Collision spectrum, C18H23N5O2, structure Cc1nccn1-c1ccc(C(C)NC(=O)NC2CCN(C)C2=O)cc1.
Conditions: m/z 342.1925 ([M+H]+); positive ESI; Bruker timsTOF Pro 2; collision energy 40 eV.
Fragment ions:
m/z	228.1140	202.1346	185.1082	187.1109	158.0845	342.1929	185.0951
abundance	1.00	0.21	0.14	0.06	0.05	0.03	0.03
ion	C13H14N3O+	C12H16N3+	C12H13N2+	-	C10H10N2+	C18H24N5O2+	-
Ion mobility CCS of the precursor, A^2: 188.9
